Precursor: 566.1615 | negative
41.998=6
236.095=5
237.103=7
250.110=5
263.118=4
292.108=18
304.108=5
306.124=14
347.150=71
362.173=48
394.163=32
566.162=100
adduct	[M-H]-
formula	C28H30ClN5O4S
fragments	41.998 CNO-
diagnostic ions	41.998 = cyanate
class	Sulfanilides
smiles	Cc1[nH]c(C=C2C(=O)Nc3ccc(S(=O)(=O)N(C)c4cccc(Cl)c4)cc32)c(C)c1C(=O)N1CCN(C)CC1
instrument	Orbitrap ID-X, MSn scans merged into one pseudo-MS2
collision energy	merged NCE 20/40/45/60
